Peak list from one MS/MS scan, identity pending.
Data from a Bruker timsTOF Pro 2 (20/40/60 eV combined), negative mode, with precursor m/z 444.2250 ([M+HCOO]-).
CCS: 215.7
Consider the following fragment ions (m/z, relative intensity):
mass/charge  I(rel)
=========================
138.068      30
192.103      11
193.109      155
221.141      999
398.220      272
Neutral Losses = CH2O2 (formic acid from the adduct) to 398.220
Formula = C21H29N5O3
Groups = methoxy; urea; benzene ring; piperidine; pyrimidine
Smiles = c1c(CNC(=O)N2CCC(Nc3cc(OCC)ncn3)CC2)cc(C)cc1OC
